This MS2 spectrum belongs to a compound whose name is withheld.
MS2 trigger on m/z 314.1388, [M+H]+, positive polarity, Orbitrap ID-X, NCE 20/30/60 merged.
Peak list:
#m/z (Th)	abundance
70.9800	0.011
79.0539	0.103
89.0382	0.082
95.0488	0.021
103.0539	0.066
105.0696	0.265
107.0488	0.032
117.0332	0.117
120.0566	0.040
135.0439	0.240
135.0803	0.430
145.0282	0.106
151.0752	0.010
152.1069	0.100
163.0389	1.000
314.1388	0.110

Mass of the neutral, [M+H]+ basis: 314.1388 - 1.0073 = 313.1315 Da
18 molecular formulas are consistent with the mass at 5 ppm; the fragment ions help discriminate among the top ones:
C18H19NO4 +0.4 ppm, 100%
C11H19N7O2S -1.8 ppm, 100%
C13H20ClN5O2 +3.1 ppm, 96%
C12H20N5O3P +3.7 ppm, 100%
Tied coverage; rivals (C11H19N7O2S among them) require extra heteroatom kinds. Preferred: C18H19NO4, +0.4 ppm, RDBE 10.
Fragment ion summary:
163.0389 C9H7O3+, loss of C9H13NO; caffeoyl acylium
152.1069 C9H14NO+, loss of a caffeoyl unit (C9H6O3)
145.0282 C9H5O2+, loss of C9H15NO2
135.0803 C9H11O+, loss of C9H9NO3
135.0439 C8H7O2+, loss of C10H13NO2
117.0332 C8H5O+, loss of C10H15NO3
105.0696 C8H9+, loss of C10H11NO4
89.0382 C7H5+, loss of C11H15NO4
79.0539 C6H7+, loss of C12H13NO4
Suggested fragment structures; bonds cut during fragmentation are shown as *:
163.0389 *C(=O)C=Cc1ccc(O)c(O)c1
152.1069 *NCCc1ccc(OC)cc1
135.0803 *CCc1ccc(OC)cc1
135.0439 *C=Cc1ccc(O)c(O)c1
Taken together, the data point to N-Caffeoyl O-methyltyramine (C18H19NO4; COc1ccc(CCNC(=O)C=Cc2ccc(O)c(O)c2)cc1).
Class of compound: Phenols
